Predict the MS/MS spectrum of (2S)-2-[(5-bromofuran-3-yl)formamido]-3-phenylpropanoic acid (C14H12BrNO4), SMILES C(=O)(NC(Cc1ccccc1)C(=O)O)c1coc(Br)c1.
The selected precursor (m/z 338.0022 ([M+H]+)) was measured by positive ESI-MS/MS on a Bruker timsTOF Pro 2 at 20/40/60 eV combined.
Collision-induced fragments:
mass	Intensity (%)
172.924	100
120.081	43
291.996	34
116.934	23
144.928	16
103.054	9
77.039	3
Collision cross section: 162.7
